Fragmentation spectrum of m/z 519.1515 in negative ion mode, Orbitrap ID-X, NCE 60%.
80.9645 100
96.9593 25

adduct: [M+Cl]-
neutral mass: 484.1828
formula: C25H31ClF2O5
rdbe: 9
